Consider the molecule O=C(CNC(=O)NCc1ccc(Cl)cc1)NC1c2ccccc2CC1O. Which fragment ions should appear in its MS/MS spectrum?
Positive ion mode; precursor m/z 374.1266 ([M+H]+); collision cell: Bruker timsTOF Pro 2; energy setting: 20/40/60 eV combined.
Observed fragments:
75.0559 (7, C2H7N2O+), 79.0532 (8), 104.0602 (5), 105.0716 (9, C8H9+), 115.0555 (36, C9H7+), 125.0141 (7), 132.0797 (15), 133.0649 (100, C9H9O+), 150.0921 (6, C9H12NO+), 178.0642 (5), 189.1024 (92), 207.1103 (8), 207.1140 (18), 215.0828 (17), 356.1124 (19)
Collision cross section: 262.4
